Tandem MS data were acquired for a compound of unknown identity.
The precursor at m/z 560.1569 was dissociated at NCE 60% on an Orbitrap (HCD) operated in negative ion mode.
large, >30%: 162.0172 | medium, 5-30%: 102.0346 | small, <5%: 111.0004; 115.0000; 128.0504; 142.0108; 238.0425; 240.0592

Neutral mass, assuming [M+HCOO]-: 560.1569 - 44.9982 = 515.1587 Da.
Taking C27H25ClF3N3O2 from the 205 candidates at 5 ppm (-0.1 ppm error, RDBE 15).
Fragment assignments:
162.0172 C6H3F3NO-, loss of C22H23ClN2O3
142.0108 C6H2F2NO-, loss of C22H24ClFN2O3
102.0346 C7H4N-, loss of C21H22ClF3N2O4
These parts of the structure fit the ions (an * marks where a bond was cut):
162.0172 *Oc1ccc(C(F)(F)F)cn1
102.0346 *c1cccc(C#N)c1
Name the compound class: Phenylpropanoids and polyketides / Stilbenes
With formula C27H25ClF3N3O2, the structure that explains the spectrum is CC(NC(=O)C(C)(C)Oc1ccc(C(F)(F)F)cn1)C(Cc1ccc(Cl)cc1)c1cccc(C#N)c1.
